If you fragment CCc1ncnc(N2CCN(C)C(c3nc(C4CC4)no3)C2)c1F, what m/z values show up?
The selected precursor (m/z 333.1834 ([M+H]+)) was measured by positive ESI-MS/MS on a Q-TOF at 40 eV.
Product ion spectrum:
82.066 31 C5H8N+
142.079 45 C6H9FN3+
154.079 38 C7H9FN3+
166.078 12 C8H9FN3+
168.094 22 C8H11FN3+
203.130 15
208.113 18
223.136 100 C11H16FN4+
CCS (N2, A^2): 173.6
